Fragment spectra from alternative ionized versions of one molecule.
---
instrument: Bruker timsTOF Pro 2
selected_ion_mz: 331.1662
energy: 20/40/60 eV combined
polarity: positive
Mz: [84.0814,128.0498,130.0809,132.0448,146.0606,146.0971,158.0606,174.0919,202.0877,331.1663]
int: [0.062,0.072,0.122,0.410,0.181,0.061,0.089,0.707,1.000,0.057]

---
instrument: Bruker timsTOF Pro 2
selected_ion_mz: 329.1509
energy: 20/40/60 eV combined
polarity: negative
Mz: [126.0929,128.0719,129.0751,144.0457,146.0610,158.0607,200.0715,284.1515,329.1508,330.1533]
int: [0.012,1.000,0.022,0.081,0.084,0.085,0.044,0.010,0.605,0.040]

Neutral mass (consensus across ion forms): 330.1589 from 331.1662 as [M+H]+; 330.1582 from 329.1509 as [M-H]-
FORMULA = C18H22N2O4
FRAGMENTS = from the [M+H]+ precursor, 202.0877 C12H12NO2+, 174.0919 C11H12NO+, 158.0606 C10H8NO+, 146.0606 C9H8NO+, 132.0448 C8H6NO+
SMILES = O=C1Nc2ccccc2CC1CCC(=O)N1CCCCC1C(=O)O
NAME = 1-[3-(2-oxo-1,2,3,4-tetrahydroquinolin-3-yl)propanoyl]piperidine-2-carboxylic acid
